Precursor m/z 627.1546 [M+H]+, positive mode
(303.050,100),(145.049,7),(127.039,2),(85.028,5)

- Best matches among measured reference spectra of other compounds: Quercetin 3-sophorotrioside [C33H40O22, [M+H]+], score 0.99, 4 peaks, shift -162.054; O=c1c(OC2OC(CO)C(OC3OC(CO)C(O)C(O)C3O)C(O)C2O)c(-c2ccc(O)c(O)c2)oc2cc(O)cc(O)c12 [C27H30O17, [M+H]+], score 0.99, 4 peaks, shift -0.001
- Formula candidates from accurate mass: C25H36Cl2N2O10S (+0.9 ppm), C27H30O17 (-1.6 ppm), C33H22N8O4S (-1.8 ppm); 564 CHNOPSFCl formulas within 5 ppm
- Best-fit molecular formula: C27H30O17
- Assign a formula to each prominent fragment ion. 303.050 C15H11O7+; 145.049 C6H9O4+; 85.028 C4H5O2+
- Fragment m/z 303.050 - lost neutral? C12H20O10
- What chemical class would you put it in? Flavonoid glycosides
- Biosynthetic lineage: Shikimates and Phenylpropanoids; Flavonoids; Flavonols
- Identify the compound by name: Baimaside
- SMILES: OC1C(CO)OC(OC2C(Oc3c(-c4ccc(O)c(O)c4)oc4cc(O)cc(O)c4c3=O)OC(CO)C(O)C2O)C(O)C1O
- Instrument: Orbitrap ID-X
- Energy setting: 15% (normalized)
